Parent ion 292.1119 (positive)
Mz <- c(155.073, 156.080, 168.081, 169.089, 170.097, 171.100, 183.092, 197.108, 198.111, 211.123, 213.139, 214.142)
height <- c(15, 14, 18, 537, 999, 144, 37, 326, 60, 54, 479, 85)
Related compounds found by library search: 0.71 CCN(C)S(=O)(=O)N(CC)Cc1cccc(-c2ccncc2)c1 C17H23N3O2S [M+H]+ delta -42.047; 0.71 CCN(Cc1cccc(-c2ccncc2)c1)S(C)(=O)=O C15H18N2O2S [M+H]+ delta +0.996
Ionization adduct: [M+H]+
How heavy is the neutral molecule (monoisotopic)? 291.1041
Which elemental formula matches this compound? C14H17N3O2S
What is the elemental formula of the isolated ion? C14H18N3O2S+
Can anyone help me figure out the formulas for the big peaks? 213.139 C14H17N2+, 170.097 C12H12N+, 169.089 C12H11N+
Any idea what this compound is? N-ethyl-N-{[3-(pyridin-4-yl)phenyl]methyl}aminosulfonamide
Suggested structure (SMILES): c1(-c2cccc(CN(CC)S(N)(=O)=O)c2)ccncc1
MS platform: Bruker timsTOF Pro 2
Which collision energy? 40 eV
Collision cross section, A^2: 169.1
